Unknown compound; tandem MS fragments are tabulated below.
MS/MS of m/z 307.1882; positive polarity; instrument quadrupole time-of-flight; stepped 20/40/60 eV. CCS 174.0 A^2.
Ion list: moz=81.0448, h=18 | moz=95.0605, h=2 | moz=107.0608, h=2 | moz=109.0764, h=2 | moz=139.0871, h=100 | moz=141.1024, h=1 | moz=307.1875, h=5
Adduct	[M+H]+
Formula	C14H22N6O2
Smiles	C1(c2c[nH]nn2)CN(Cc2cnn(CCOC)c2)CC1OC
Name	4-[(3S,4S)-4-methoxy-1-{[1-(2-methoxyethyl)-1H-pyrazol-4-yl]methyl}pyrrolidin-3-yl]-1H-1,2,3-triazole
